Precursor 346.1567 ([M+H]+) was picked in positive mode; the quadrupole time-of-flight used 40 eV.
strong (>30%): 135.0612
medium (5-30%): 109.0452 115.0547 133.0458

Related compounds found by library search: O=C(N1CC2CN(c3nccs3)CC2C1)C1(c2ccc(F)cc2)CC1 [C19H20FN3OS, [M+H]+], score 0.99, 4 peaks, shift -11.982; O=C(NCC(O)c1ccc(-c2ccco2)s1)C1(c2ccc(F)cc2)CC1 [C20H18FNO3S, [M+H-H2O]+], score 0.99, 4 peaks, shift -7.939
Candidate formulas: C18H20FN3O3 (+1.6 ppm), C13H20F5N3O2 (+5.4 ppm), C18H20F5N (-6.3 ppm), C11H25F2N5OS2 (+7.4 ppm), C9H24ClN7O5 (-9.6 ppm); 59 CHNOPSFCl formulas within 10 ppm
Proposed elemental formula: C18H20FN3O3
Which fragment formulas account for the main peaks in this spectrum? 135.0612 C9H8F+; 133.0458 C9H6F+; 115.0547 C9H7+; 109.0452 C7H6F+
What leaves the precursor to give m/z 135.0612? C9H13N3O3
Structurally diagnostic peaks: 109.0452 = fluorobenzyl
How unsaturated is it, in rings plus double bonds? 10
Give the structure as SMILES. Cc1nnc(C2CN(C(=O)C3(c4ccccc4F)CC3)CC(C)O2)o1
Which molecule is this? (2R,6R)-4-[1-(2-fluorophenyl)cyclopropanecarbonyl]-2-methyl-6-(5-methyl-1,3,4-oxadiazol-2-yl)morpholine
